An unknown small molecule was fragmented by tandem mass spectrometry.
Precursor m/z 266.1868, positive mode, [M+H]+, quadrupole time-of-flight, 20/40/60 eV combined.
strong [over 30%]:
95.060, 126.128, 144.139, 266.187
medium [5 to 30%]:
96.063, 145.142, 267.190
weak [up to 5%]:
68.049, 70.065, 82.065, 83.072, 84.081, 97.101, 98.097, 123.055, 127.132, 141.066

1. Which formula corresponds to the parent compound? C14H23N3O2
2. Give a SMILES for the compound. CCCC1(CO)CCN(C(=O)Cc2cc(C)[nH]n2)C1
